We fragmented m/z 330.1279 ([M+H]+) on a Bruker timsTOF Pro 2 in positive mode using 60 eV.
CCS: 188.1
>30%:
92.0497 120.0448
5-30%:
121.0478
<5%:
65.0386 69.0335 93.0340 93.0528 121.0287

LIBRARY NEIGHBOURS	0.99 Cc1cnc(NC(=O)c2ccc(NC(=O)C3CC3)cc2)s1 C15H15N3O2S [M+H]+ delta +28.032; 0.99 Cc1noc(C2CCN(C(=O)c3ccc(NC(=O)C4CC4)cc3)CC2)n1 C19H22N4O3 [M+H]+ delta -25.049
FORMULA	C17H19N3O2S
FRAGMENTS	120.0448 C7H6NO+, 92.0497 C6H6N+, 69.0335 C4H5O+
SMILES	CC(C)c1cnc(NC(=O)c2ccc(NC(=O)C3CC3)cc2)s1
